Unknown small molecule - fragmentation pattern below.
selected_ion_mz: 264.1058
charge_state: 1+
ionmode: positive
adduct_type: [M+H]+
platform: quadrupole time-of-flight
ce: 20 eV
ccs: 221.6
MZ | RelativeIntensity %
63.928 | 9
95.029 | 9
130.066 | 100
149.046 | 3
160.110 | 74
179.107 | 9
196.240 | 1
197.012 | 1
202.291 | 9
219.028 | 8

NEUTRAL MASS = 263.0980
PRECURSOR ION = C14H18NO2S+
FRAGMENTS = 160.110 C11H14N+
FORMULA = C14H17NO2S
RDBE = 7
GROUPS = aniline nitrogen; sulfonamide; benzene ring
SMILES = O=S(=O)(C1CC1)N1CC2(CCC2)c2ccccc21
